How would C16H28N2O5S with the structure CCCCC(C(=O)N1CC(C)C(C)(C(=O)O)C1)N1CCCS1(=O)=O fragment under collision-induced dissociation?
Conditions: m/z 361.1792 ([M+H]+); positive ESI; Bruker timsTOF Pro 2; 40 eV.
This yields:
98.097[5%](C6H12N+)  122.028[7%](C3H8NO2S+)  126.128[6%](C8H16N+)  133.065[4%]  134.027[63%](C4H8NO2S+)  167.073[7%]  190.090[100%](C8H16NO2S+)
